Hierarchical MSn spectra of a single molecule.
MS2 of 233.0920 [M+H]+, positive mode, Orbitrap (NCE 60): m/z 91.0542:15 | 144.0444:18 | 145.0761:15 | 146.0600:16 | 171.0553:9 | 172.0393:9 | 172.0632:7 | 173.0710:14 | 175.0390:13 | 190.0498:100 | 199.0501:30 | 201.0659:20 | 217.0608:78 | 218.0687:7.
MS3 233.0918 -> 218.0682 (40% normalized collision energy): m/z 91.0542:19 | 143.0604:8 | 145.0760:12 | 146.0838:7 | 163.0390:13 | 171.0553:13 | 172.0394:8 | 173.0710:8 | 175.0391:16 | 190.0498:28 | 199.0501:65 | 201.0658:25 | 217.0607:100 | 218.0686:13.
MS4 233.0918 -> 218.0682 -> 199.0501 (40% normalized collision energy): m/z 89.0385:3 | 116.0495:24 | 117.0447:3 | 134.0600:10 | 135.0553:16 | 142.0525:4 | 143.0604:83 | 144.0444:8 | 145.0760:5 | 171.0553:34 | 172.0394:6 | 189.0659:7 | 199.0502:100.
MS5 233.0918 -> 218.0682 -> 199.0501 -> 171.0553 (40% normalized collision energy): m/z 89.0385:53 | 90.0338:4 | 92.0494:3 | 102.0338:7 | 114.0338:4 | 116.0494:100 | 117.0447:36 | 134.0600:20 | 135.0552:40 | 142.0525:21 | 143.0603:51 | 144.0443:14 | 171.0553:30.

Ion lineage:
C12H13N2O3+ -(CH3)-> C11H10N2O3+ -(H3O)-> C11H7N2O2+ -(CO)-> C10H7N2O+
formula: C12H12N2O3
smiles: COc1ccc(C(=O)O)cc1-c1ccnn1C
